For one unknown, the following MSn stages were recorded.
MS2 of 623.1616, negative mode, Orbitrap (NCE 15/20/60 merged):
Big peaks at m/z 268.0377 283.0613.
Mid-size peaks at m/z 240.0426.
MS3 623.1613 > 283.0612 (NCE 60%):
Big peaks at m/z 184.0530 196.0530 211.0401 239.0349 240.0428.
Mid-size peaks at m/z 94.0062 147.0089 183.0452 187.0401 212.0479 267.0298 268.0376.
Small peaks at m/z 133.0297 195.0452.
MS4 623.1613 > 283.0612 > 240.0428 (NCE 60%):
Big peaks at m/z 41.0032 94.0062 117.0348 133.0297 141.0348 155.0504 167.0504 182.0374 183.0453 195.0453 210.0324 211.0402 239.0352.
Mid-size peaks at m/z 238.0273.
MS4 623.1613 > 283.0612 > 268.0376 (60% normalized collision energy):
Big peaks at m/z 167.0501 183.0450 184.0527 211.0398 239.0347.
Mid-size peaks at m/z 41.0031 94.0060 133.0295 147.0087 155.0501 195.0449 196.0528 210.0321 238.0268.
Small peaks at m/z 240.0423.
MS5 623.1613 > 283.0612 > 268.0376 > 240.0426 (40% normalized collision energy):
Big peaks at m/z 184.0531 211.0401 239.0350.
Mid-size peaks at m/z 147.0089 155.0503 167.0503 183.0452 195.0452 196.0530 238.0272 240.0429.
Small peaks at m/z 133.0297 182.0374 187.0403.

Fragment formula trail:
C28H31O16- -(C12H20O11)-> C16H11O5- -(C2H3O)-> C14H8O4-
C28H31O16- -(C12H20O11)-> C16H11O5- -(CH3)-> C15H8O5- -(CO)-> C14H8O4-
{"adduct": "[M+HCOO]-", "formula": "C27H30O14", "smiles": "COc1cc2c(=O)c(-c3ccc(O)cc3)coc2cc1OC1OC(COC2OCC(O)C(O)C2O)C(O)C(O)C1O", "name": "6''-O-xylosyl-glycitin"}
